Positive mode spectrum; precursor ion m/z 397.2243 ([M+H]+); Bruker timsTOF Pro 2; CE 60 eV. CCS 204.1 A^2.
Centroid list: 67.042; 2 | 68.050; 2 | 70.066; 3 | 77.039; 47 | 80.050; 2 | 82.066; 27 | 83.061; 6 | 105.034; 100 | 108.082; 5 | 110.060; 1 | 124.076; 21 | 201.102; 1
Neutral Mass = 396.2161
Precursor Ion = C22H29N4O3+
Fragments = 124.076 C7H10NO+, 108.082 C7H10N+, 105.034 C7H5O+, 83.061 C4H7N2+, 82.066 C5H8N+, 77.039 C6H5+
Diagnostic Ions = 105.034 = benzoyl, 77.039 = phenyl, 70.066 = pyrrolinium (proline/pyrrolidine immonium)
Formula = C22H28N4O3
Rdbe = 11
Groups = amide; tertiary amine; benzene ring; piperazine; pyrrolidine
Smiles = Cc1noc(C)c1C(C)C(=O)NCC1CN(C(=O)c2ccccc2)C2CCN1C2
